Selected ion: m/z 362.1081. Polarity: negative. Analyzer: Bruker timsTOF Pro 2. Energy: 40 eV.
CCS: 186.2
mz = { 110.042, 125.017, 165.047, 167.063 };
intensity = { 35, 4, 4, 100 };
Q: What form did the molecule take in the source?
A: [M-H]-
Q: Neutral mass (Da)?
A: 363.1150
Q: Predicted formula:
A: C18H19ClFN3O2
Q: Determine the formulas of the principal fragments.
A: 167.063 C8H8FN2O-; 165.047 C8H6FN2O-; 125.017 C7H6Cl-; 110.042 C6H5FN-
Q: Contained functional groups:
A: amide; tertiary amine; benzene ring; aryl fluoride; aryl chloride
Q: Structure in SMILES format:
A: CN(CC(=O)NCC(=O)Nc1ccc(F)cc1)Cc1ccccc1Cl
Q: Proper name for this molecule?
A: 2-{[(2-chlorophenyl)methyl](methyl)amino}-N-{[(4-fluorophenyl)carbamoyl]methyl}acetamide
